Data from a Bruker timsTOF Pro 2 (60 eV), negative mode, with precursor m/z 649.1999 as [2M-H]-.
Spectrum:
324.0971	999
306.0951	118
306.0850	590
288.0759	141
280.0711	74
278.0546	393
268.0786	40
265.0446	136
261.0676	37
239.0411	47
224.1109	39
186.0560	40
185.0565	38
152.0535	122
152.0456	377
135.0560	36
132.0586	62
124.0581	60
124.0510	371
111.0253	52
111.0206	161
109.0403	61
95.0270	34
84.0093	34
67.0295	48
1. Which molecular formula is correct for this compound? C15H14F3N3O2
2. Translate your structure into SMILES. O=C(c1cc[nH]n1)N1CC(O)CC1c1ccc(C(F)(F)F)cc1
